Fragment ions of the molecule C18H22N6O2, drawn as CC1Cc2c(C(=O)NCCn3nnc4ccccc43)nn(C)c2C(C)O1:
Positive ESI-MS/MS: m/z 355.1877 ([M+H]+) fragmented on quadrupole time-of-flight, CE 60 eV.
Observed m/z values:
large (above 30% of base peak): 148.0878 [C8H10N3+] 149.0718 [C8H9N2O+] 192.1142 [C10H14N3O+]. medium (5-30%): 193.0984 [C10H13N2O2+] 122.0711 [C6H8N3+]. small (below 5%): 107.0591 [C6H7N2+] 236.1377 [C12H18N3O2+] 80.0498.
CCS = 184.0
